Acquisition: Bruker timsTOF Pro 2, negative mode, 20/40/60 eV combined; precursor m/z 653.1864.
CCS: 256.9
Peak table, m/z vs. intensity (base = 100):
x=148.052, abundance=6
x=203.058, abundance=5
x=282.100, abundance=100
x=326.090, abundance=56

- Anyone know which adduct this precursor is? [2M-H]-
- Proposed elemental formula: C15H13N5O4
- Identify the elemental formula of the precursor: C30H25N10O8-
- Number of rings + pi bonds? 12
- What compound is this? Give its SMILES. O=C(O)c1cccc(C(=O)NCCc2nnc(-c3ccco3)[nH]2)n1
